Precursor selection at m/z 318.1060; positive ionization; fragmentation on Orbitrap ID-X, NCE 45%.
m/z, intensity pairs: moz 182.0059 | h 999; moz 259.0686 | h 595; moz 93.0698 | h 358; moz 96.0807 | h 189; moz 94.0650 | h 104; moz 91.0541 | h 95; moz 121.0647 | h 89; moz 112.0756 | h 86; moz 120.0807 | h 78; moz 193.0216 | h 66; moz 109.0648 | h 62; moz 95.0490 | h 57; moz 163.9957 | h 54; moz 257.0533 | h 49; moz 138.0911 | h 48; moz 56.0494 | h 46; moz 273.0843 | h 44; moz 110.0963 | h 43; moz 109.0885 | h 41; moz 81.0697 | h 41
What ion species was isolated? [M+H]+
Which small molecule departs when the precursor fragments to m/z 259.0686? C2H5NO
Neutral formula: C13H14F3N3O3
RDB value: 7
Detected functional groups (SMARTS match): amide, lactam, piperidine, trifluoromethyl
Give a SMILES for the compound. O=C1CCC2CN(C(=O)c3coc(C(F)(F)F)n3)CCC2N1
